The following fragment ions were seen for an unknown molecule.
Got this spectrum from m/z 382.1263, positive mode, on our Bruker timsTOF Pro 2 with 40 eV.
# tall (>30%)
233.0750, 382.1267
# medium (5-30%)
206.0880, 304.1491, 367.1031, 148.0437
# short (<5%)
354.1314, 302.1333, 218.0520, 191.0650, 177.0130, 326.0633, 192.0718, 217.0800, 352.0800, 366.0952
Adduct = [M+H]+
Formula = C17H23N3O3S2
Smiles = CC(C)(C)c1nc2ccc(NC(=O)C3CCCN3S(C)(=O)=O)cc2s1
Name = N-(2-tert-butyl-1,3-benzothiazol-6-yl)-1-methanesulfonylpyrrolidine-2-carboxamide
